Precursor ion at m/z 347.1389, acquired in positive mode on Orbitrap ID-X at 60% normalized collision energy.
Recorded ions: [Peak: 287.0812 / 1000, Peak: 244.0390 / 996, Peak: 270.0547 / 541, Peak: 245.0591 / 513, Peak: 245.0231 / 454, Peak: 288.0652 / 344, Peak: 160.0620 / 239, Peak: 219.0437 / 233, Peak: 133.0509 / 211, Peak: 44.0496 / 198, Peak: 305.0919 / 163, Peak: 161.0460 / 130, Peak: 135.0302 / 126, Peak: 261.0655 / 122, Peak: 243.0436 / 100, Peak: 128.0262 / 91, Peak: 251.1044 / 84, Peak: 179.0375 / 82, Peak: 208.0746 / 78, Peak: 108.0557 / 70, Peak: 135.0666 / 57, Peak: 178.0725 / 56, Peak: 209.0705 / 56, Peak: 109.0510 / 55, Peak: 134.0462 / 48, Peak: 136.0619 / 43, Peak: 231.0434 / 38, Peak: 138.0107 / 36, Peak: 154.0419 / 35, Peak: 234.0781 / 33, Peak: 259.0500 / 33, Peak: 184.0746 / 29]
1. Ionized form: [M+H]+
2. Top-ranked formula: C16H19ClN6O
3. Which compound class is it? Purines and purine derivatives
4. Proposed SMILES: CC(C)n1cnc2c(Nc3cccc(Cl)c3)nc(NCCO)nc21
